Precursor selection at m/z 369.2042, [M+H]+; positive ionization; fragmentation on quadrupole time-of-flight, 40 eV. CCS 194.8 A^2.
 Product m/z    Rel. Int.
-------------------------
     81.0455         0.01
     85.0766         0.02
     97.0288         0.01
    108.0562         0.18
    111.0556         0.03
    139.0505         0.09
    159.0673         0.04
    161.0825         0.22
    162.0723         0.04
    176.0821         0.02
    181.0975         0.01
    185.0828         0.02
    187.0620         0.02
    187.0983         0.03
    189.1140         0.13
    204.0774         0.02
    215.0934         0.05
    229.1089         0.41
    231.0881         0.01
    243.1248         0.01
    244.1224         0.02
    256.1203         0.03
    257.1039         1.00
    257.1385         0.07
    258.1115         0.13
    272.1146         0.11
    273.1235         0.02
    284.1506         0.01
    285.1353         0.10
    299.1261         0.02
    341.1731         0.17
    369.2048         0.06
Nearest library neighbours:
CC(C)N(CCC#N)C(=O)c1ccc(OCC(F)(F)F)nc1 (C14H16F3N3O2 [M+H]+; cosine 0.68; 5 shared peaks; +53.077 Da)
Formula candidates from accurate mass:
C13H30Cl2N8 (-0.3 ppm), C19H24N6O2 (+2.3 ppm), C19H32N2OS2 (+3.6 ppm), C15H30ClFN4O3 (-5.8 ppm), C21H33ClOS (+7.8 ppm); 53 CHNOPSFCl formulas within 10 ppm
Which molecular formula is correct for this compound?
C19H24N6O2
How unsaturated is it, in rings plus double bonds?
11
Connectivity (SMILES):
CCCc1noc(CCCC(=O)Nc2ccc3nnc(C4CCC4)n3c2)n1
